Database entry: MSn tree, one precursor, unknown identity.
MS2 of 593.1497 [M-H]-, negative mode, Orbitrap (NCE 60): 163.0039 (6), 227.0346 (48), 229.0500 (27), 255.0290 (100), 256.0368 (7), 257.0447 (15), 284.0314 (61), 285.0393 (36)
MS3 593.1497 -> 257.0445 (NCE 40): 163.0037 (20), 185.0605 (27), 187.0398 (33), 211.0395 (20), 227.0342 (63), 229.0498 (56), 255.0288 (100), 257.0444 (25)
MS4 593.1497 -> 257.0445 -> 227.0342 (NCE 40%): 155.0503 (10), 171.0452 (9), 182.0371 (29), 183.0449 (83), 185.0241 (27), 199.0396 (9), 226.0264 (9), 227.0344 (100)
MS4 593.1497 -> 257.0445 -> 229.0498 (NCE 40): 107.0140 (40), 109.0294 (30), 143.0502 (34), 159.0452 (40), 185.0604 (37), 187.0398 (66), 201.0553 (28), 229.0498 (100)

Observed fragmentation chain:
C27H29O15- -(C13H20O10)-> C14H9O5- -(CH2O)-> C13H7O4-
C27H29O15- -(C13H20O10)-> C14H9O5- -(CO)-> C13H9O4-
formula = C27H30O15
np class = Shikimates and Phenylpropanoids > Flavonoids > Flavonols
smiles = CC1OC(OC2C(O)C(CO)OC(Oc3c(-c4ccc(O)cc4)oc4cc(O)cc(O)c4c3=O)C2O)C(O)C(O)C1O
name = 3''-O-L-Rhamnopyranosylastragalin
